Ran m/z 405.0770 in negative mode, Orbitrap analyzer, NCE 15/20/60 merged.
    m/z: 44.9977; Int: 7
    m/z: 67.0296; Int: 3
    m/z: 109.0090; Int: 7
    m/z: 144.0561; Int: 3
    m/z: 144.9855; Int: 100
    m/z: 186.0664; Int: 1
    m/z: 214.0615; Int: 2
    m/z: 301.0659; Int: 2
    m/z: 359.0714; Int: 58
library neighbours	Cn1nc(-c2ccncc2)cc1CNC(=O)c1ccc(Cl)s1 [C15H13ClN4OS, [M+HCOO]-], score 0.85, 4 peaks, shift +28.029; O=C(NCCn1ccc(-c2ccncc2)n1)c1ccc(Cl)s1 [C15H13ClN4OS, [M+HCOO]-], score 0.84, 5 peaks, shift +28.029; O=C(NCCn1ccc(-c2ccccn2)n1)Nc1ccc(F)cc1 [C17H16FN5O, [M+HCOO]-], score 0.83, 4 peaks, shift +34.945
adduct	[M+HCOO]-
formula	C17H14ClFN4O2
fragments	359.0714 C17H13ClFN4O2-, 144.0561 C8H6N3-, 109.0090 C6H2FO-
rdbe	12
groups	amide; benzene ring; pyridine; imidazole; aryl fluoride; aryl chloride
smiles	O=C(COc1ccc(F)cc1Cl)NCc1ccc(-n2ccnc2)nc1
